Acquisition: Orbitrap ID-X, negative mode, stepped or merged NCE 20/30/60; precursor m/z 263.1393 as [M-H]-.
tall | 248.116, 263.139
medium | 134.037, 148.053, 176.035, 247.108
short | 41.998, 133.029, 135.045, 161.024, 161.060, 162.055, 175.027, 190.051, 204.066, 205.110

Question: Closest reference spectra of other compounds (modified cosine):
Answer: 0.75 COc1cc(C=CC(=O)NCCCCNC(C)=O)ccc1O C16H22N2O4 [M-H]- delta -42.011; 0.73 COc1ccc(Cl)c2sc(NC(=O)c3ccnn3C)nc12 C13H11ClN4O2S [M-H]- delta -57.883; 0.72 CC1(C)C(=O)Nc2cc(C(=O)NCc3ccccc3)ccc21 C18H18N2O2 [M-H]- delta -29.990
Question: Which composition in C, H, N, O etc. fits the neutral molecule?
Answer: C14H20N2O3
Question: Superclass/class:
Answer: Phenylpropanoids and polyketides / Cinnamic acids and derivatives
Question: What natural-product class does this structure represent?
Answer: Alkaloids; Ornithine alkaloids; Polyamines
Question: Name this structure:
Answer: Feruloylputrescine
Question: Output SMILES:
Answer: COc1cc(C=CC(=O)NCCCCN)ccc1O
